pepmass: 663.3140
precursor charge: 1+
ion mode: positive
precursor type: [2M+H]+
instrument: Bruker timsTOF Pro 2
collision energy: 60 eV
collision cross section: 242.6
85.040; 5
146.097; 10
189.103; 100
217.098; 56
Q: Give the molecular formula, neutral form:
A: C17H21N3O4
Q: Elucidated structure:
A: O=C(O)C1CCCN1C(=O)CN1CCC(c2ccccc2)NC1=O
